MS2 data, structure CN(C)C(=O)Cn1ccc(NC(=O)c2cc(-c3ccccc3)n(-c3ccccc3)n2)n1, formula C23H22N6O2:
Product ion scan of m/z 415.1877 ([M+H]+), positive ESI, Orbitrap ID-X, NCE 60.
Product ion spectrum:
79.029:3 [C4H3N2+] 89.039:3 95.049:3 116.049:27 134.060:3 141.045:5 [C9H5N2+] 165.070:20 191.073:4 192.081:14 218.084:15 [C15H10N2+] 219.092:23 [C15H11N2+] 233.108:3 246.103:2 [C16H12N3+] 247.087:8 [C16H11N2O+] 265.097:100
